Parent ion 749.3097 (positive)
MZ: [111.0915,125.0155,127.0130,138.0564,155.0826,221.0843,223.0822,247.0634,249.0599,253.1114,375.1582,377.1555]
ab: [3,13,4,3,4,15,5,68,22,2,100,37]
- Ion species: [2M+H]+
- What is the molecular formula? C19H23ClN4O2
- Tentative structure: c1cc(Cl)ccc1Cn1nc(C)c(C(=O)NC2CCC(C(N)=O)C2)c1C
- MS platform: Bruker timsTOF Pro 2
- Energy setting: 20/40/60 eV combined
- CCS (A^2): 270.2
